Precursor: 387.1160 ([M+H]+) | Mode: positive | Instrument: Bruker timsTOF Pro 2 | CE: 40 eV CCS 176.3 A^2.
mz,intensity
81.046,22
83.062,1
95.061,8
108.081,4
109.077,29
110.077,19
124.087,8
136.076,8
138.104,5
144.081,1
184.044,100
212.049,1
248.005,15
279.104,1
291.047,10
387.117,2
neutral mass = 386.1082
formula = C15H22N4O4S2
fragments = 184.044 C8H10NO2S+, 109.077 C6H9N2+, 81.046 C4H5N2+
groups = sulfonamide; benzene ring; pyrazole
smiles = O=S(=O)(c1cccc(S(=O)(=O)N(C)C)c1)N(C)Cc1ccnn1CC
name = N1-[(1-ethyl-1H-pyrazol-5-yl)methyl]-N1,N3,N3-trimethylbenzene-1,3-disulfonamide
